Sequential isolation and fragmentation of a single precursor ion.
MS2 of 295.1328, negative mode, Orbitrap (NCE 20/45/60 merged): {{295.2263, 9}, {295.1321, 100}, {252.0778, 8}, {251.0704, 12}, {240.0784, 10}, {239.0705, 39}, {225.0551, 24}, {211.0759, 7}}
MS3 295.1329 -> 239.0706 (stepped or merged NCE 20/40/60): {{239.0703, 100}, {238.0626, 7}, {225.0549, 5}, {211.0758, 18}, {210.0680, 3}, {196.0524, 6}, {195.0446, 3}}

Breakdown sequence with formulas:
C19H19O3- -(C4H8)-> C15H11O3-
adduct	[M-H]-
formula	C19H20O3
class	Benzofurans / Dibenzofurans
name	3,9-dimethyl-8-(3-methylbut-2-enyl)dibenzouran-1,7-diol
smiles	Cc1c(CC=C(C)C)c(O)cc2oc3cc(C)cc(O)c3c12
